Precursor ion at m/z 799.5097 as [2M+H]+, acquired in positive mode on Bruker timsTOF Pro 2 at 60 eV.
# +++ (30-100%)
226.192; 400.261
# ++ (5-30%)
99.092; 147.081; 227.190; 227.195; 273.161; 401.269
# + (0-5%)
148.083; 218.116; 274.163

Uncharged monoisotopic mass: 399.2522. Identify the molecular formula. C23H33N3O3. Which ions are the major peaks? 400.261 C23H34N3O3+, 273.161 C16H21N2O2+, 226.192 C12H24N3O+, 218.116 C13H16NO2+, 147.081 C10H11O+, 99.092 C5H11N2+. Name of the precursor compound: N-cyclohexyl-2-[4-(5-hydroxy-1,2,3,4-tetrahydronaphthalene-1-carbonyl)piperazin-1-yl]acetamide. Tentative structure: C1CCCCC1NC(=O)CN1CCN(C(=O)C2CCCc3c(O)cccc32)CC1.
